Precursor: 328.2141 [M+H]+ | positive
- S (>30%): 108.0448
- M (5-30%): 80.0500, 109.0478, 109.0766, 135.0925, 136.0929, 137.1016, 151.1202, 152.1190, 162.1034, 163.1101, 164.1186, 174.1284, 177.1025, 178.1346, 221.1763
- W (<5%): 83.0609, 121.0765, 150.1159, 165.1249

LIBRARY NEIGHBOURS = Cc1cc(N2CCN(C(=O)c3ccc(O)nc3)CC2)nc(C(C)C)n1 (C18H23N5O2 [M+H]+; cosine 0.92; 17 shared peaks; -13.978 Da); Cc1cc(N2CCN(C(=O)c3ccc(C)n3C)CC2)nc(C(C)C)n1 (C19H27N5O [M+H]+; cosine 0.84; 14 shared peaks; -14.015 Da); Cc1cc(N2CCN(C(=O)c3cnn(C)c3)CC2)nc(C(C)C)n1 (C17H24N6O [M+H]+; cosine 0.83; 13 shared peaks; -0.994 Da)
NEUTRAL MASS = 327.2059
FORMULA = C18H25N5O
SMILES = Cc1cc(N2CCN(C(=O)c3c[nH]cc3C)CC2)nc(C(C)C)n1
INSTRUMENT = Bruker timsTOF Pro 2
COLLISION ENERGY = 60 eV
CCS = 183.9
